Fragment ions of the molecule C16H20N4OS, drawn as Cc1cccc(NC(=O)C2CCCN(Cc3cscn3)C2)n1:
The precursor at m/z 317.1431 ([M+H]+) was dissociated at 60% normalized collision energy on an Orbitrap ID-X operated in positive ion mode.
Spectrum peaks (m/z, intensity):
BEGIN PEAKS
[55.054, 7] (C4H7+)
[70.065, 8] (C4H8N+)
[70.995, 28]
[92.049, 7] (C6H6N+)
[98.006, 81] (C4H4NS+)
[109.076, 48] (C6H9N2+)
[110.060, 19] (C6H8NO+)
[112.075, 10] (C6H10NO+)
[116.016, 100]
[121.076, 10] (C7H9N2+)
[175.086, 11] (C10H11N2O+)
[189.138, 8] (C12H17N2+)
END PEAKS
